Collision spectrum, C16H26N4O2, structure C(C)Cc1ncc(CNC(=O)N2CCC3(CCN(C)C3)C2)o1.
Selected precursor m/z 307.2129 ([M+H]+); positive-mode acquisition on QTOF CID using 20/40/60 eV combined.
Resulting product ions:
Dominant (over 30%)	124.0764, 167.1186, 184.1448, 307.2132
Intermediate (5 to 30%)	82.0292, 96.0813, 112.0766, 124.1123, 127.0505, 196.1449, 238.1556
Minor (up to 5%)	110.0966
CCS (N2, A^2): 171.2
